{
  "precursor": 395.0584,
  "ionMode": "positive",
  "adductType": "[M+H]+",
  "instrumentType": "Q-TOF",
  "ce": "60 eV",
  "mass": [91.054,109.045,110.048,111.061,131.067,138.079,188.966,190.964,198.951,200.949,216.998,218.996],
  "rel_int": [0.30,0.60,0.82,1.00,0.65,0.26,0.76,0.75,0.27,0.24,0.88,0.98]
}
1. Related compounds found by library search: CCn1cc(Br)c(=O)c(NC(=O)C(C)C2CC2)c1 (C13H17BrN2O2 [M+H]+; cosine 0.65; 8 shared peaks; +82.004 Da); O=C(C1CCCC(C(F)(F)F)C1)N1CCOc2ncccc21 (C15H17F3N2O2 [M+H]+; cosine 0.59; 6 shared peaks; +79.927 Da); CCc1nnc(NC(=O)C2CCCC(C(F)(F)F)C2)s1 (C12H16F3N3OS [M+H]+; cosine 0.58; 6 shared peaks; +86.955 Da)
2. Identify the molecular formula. C15H18BrF3N2O2
3. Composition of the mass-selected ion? C15H19BrF3N2O2+
4. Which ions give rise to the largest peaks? 216.998 C7H10BrN2O+, 198.951 C6H4BrN2O+, 188.966 C5H6BrN2O+, 138.079 C7H10N2O+, 131.067 C7H9F2+, 111.061 C7H8F+, 109.045 C7H6F+, 91.054 C7H7+
5. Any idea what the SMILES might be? c1(Br)cn(CC)cc(NC(=O)C2CCCCC2C(F)(F)F)c1=O
